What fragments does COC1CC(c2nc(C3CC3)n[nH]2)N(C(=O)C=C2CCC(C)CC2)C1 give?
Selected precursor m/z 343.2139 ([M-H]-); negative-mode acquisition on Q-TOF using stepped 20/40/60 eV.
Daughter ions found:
strong: m/z 207.125 [C10H15N4O-] / 343.213 [C19H27N4O2-]
medium: m/z 133.052 [C6H5N4-] / 148.088 [C8H10N3-] / 158.073 [C9H8N3-] / 173.083 [C9H9N4-] / 175.099 [C9H11N4-]
weak: m/z 311.188 [C18H23N4O-]
Collision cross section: 194.3
